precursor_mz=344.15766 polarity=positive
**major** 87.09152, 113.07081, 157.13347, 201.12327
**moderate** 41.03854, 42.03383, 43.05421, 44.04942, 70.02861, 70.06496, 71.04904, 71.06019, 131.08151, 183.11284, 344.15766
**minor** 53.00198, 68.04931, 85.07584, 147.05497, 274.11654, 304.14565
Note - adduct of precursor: [M+H]+. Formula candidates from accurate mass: C10H22FN5O7 (+0.2 ppm), C16H20F3N3O2 (-1.1 ppm), C11H26FN5O2S2 (-2.4 ppm), C17H24F2NO2P (-2.6 ppm); 26 CHNOPSFCl formulas within 5 ppm. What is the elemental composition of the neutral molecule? C16H20F3N3O2. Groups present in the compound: amide, urea, benzene ring, piperazine, trifluoromethyl. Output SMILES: CC(C)C(=O)N1CCN(C(=O)Nc2ccccc2C(F)(F)F)CC1. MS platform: Orbitrap ID-X, MSn scans merged into one pseudo-MS2. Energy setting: stepped or merged NCE 15/20/40/60.
